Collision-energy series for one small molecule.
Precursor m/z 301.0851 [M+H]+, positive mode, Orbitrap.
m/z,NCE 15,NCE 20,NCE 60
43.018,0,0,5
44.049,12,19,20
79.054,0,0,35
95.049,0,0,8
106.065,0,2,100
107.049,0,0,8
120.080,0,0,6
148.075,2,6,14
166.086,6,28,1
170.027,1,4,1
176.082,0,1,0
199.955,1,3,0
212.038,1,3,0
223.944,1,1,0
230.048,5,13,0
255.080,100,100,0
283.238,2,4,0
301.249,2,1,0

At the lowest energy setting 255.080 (C11H15N2O3S+) is the base peak; at the highest, 106.065 (C7H8N+) is.
Fragments	255.080 C11H15N2O3S+; 230.048 C9H12NO4S+; 148.075 C9H10NO+; 106.065 C7H8N+; 44.049 C2H6N+
Formula	C12H16N2O5S
Smiles	CC(=O)Nc1ccc(C)c(S(=O)(=O)N(C)CC(=O)O)c1
